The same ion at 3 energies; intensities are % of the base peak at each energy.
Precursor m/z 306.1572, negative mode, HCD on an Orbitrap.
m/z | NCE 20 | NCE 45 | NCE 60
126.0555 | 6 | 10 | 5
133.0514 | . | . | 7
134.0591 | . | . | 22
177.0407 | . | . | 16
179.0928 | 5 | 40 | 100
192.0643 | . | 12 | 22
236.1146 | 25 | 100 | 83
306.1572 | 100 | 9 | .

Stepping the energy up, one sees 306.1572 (C14H20N5O3-) lose its lead to 179.0928 (C8H11N4O-).
1. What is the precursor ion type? [M-H]-
2. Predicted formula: C14H21N5O3
3. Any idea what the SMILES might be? O1CCN(c2ncc(NC(=O)CNC(=O)CCC)cn2)CC1
